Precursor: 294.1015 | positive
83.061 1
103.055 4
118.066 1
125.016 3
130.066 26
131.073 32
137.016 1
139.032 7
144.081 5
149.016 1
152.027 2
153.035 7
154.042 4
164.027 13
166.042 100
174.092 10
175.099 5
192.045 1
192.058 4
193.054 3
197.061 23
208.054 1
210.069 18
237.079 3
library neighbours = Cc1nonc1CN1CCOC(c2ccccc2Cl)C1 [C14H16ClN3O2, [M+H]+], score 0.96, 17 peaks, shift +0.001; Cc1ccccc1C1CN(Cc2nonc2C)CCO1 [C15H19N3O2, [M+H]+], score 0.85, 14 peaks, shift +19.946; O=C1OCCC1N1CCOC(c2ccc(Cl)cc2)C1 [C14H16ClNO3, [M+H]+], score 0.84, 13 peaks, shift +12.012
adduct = [M+H]+
candidate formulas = C14H16ClN3O2 (+3.8 ppm), C7H18F3N5S2 (-4.6 ppm), C9H16FN5O3S (-5.3 ppm), C17H12FN3O (-7.6 ppm); 37 CHNOPSFCl formulas within 10 ppm
formula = C14H16ClN3O2
fragments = 166.042 C9H9ClN+; 131.073 C9H9N+; 130.066 C9H8N+
smiles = Cc1nonc1CN1CCOC(c2ccc(Cl)cc2)C1
instrument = Bruker timsTOF Pro 2
collision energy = 40 eV
ccs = 172.1
